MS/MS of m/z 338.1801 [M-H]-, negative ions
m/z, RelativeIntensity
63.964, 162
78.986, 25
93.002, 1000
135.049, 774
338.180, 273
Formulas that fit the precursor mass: C18H29NO3S (+1.7 ppm), C14H28F2N3O2P (-4.0 ppm), C15H28ClF2N3O (-4.5 ppm); 28 CHNOPSFCl formulas within 10 ppm. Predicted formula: C18H29NO3S. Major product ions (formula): 135.049 C5H11O2S-, 93.002 C2H5O2S-, 63.964 O2S-. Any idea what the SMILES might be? CCCS(=O)(=O)C(C)C(=O)NCCc1ccc(C(C)(C)C)cc1. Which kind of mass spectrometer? Bruker timsTOF Pro 2. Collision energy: 20/40/60 eV combined. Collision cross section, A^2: 190.5.
